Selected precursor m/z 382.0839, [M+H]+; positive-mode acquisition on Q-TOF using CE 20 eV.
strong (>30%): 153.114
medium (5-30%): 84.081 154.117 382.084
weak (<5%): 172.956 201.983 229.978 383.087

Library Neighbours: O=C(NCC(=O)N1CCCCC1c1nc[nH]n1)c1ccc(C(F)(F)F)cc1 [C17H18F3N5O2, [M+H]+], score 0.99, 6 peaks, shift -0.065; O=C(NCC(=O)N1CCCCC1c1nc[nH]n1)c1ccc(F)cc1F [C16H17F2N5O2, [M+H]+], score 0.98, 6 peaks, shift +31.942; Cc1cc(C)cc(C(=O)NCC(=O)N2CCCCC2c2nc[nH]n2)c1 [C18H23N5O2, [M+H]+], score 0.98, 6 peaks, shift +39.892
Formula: C16H17Cl2N5O2
Diagnostic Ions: 84.081 = tetrahydropyridinium (piperidine type)
Smiles: O=C(NCC(=O)N1CCCCC1c1nc[nH]n1)c1ccc(Cl)c(Cl)c1
